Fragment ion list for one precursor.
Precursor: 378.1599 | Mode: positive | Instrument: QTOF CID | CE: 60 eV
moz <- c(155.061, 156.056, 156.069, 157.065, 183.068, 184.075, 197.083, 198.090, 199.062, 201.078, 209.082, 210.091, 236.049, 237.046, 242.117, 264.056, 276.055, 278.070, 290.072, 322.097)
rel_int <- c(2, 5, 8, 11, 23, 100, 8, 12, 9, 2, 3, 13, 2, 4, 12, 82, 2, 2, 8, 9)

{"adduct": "[M+H]+", "neutral_mass": "377.1522", "neutral_losses": "C4H8 (butene) to 322.097", "formula": "C17H23N5O3S", "smiles": "COCCn1c(-c2cnn(C(C)(C)C)c2)nc2cc(S(N)(=O)=O)ccc21", "name": "2-(1-tert-butyl-1H-pyrazol-4-yl)-1-(2-methoxyethyl)-1H-1,3-benzodiazole-5-sulfonamide"}
